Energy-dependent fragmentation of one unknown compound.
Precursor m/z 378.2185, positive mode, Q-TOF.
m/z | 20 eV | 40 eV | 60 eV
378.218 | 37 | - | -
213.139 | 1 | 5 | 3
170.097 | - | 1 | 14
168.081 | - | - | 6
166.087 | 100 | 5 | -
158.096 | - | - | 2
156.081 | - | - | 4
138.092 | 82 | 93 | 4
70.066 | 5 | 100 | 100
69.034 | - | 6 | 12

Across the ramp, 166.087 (C9H12NO2+) is the base peak at the low end and 70.066 (C4H8N+) at the high end.
Precursor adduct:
[M+H]+
Which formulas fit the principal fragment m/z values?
170.097 C12H12N+, 166.087 C9H12NO2+, 138.092 C8H12NO+, 70.066 C4H8N+, 69.034 C4H5O+
Formula:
C23H27N3O2
Any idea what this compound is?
5-[1-(1-cyclopropanecarbonylpyrrolidine-2-carbonyl)piperidin-4-yl]isoquinoline
Annotated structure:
C1(C(=O)N2CCC(c3cccc4cnccc34)CC2)CCCN1C(=O)C1CC1
